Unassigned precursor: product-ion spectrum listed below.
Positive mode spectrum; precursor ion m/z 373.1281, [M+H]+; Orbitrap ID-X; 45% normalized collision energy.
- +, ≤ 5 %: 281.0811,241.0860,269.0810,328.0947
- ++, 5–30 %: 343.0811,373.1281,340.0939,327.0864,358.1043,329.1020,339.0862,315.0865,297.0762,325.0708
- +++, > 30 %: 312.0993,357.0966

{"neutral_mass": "372.1209", "precursor_ion": "C20H21O7+", "fragments": "358.1043 C19H18O7+; 357.0966 C19H17O7+; 343.0811 C18H15O7+; 340.0939 C19H16O6+; 339.0862 C19H15O6+; 329.1020 C18H17O6+; 327.0864 C18H15O6+; 312.0993 C18H16O5+", "neutral_losses": "CH3 (a methyl radical) to 358.1043", "formula": "C20H20O7", "rdbe": "11", "class": "Phenylpropanoids and polyketides / Flavonoids", "np_class": "Shikimates and Phenylpropanoids; Flavonoids; Flavonols", "groups": "methoxy; benzene ring", "name": "Quercetin pentamethyl ether", "smiles": "COc1cc(OC)c2c(=O)c(OC)c(-c3ccc(OC)c(OC)c3)oc2c1", "main_family": "Zingiberaceae"}
